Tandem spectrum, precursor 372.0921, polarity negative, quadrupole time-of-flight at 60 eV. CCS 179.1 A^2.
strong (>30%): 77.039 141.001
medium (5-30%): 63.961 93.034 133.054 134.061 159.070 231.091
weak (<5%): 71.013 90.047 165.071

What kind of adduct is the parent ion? [M-H]-
Possible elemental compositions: C11H19Cl2F2N7O (-0.7 ppm), C20H15N5OS (-1.0 ppm), C19H19NO5S (+2.6 ppm), C13H22Cl2FN3O4 (+6.0 ppm), C8H16F5N5O6 (-7.2 ppm); 118 CHNOPSFCl formulas within 10 ppm
Give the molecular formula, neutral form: C19H19NO5S
Formula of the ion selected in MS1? C19H18NO5S-
To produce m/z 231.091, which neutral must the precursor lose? C6H5O2S
Can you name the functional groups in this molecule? carboxylic acid; amide; sulfone; benzene ring
Tentative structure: O=C(NC1CC(C(=O)O)C1)c1cccc(CS(=O)(=O)c2ccccc2)c1
